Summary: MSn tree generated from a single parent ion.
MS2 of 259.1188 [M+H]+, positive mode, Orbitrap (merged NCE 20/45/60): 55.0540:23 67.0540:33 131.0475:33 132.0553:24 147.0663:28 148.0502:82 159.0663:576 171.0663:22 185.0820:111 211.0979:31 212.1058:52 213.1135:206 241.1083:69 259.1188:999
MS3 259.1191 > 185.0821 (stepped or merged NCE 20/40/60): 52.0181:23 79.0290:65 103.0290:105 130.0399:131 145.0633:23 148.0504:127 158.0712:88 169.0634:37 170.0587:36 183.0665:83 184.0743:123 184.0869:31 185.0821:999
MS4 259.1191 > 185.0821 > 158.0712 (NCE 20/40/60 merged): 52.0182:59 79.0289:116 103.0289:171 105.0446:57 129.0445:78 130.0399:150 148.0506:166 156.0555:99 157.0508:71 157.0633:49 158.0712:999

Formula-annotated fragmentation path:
C13H15N4O2+ -(C3H6O2)-> C10H9N4+ -(CHN)-> C9H8N3+
Q: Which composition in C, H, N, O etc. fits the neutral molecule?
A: C13H14N4O2
Q: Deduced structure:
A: O=C(O)C1CCN(c2ccc3nccnc3n2)CC1
